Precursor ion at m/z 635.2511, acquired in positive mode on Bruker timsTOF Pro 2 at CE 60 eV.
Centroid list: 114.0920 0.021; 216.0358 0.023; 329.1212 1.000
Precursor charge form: [2M+Na]+
Mass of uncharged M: 306.1304
State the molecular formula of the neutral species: C12H17F3N4O2
Double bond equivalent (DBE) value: 5
Top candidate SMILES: COC1CC(C(=O)Nc2ccn(CC(F)(F)F)n2)N(C)C1
Identified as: (2S,4S)-4-methoxy-1-methyl-N-[1-(2,2,2-trifluoroethyl)-1H-pyrazol-3-yl]pyrrolidine-2-carboxamide
